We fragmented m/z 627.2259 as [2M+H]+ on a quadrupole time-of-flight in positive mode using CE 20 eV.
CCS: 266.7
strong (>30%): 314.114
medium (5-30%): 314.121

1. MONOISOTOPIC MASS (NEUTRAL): 313.1096
2. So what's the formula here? C13H19N3O4S
